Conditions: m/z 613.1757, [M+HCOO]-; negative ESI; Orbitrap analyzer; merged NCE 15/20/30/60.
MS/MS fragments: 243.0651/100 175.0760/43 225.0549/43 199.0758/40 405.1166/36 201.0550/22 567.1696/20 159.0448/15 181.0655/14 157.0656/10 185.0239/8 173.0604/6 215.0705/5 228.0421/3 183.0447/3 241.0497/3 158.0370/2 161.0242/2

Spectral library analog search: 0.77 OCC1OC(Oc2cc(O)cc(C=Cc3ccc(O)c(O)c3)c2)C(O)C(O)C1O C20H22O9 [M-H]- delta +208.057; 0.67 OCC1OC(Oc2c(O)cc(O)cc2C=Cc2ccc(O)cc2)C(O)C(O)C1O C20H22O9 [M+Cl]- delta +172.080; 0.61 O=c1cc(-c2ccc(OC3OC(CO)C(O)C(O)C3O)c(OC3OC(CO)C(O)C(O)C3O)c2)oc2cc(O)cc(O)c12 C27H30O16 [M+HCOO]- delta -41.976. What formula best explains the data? C26H32O14. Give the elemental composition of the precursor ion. C27H33O16-. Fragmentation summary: 243.0651 C14H11O4-; 225.0549 C14H9O3-; 199.0758 C13H11O2-. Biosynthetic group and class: Shikimates and Phenylpropanoids / Stilbenoids. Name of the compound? Mulberroside A. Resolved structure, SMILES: OCC1OC(Oc2cc(O)cc(C=Cc3ccc(OC4OC(CO)C(O)C(O)C4O)cc3O)c2)C(O)C(O)C1O.
